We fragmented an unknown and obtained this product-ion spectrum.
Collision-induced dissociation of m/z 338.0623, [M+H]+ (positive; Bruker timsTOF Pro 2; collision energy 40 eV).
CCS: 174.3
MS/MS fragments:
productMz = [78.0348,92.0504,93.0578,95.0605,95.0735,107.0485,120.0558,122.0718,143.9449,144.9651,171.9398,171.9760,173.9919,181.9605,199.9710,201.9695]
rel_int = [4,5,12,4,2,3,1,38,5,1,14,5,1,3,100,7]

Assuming [M+H]+, what neutral mass results? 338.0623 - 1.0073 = 337.0550 Da.
Elemental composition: C13H16BrN5O, +3.6 ppm, RDBE 8.
Breaking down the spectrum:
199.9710 C7H7BrNO+, loss of C6H10N4
171.9760 C6H7BrN+, loss of C7H10N4O
171.9398 C5H3BrNO+, loss of C8H14N4
122.0718 C6H8N3+, loss of C7H9BrN2O
93.0578 C6H7N+, loss of C7H10BrN4O
Substructures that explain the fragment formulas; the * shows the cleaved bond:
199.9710 *C(=O)c1cc(Br)cn1CC
171.9760 *c1cc(Br)cn1CC
171.9398 *C(=O)c1cc(Br)cn1*
122.0718 *C1(c2nnc[nH]2)CCC1
The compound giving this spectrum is 4-bromo-1-ethyl-N-[1-(4H-1,2,4-triazol-3-yl)cyclobutyl]-1H-pyrrole-2-carboxamide, C13H16BrN5O, SMILES CCn1cc(Br)cc1C(=O)NC1(c2nnc[nH]2)CCC1.
